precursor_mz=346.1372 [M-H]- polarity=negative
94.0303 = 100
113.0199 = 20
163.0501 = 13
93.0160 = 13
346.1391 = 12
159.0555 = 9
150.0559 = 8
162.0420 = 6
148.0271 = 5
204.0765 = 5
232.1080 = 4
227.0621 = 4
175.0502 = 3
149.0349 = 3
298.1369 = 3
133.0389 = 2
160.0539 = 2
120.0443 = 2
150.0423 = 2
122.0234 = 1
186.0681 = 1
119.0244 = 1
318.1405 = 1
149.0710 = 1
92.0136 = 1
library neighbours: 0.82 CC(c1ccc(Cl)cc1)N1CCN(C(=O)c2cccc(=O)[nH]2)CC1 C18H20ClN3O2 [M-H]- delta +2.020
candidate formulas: C18H19F2N3O2 (-0.2 ppm), C23H22ClN (+1.1 ppm), C13H22F5N3S (-2.8 ppm), C24H17N3 (+6.4 ppm), C18H22FN3OS (-6.6 ppm); 61 CHNOPSFCl formulas within 10 ppm
formula: C18H19F2N3O2
rdbe: 10
groups: amide, tertiary amine, benzene ring, pyridine, piperazine, aryl fluoride
smiles: CC(c1ccc(F)cc1F)N1CCN(C(=O)c2cccc(=O)[nH]2)CC1
instrument: Bruker timsTOF Pro 2
collision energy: 40 eV
ccs: 187.4
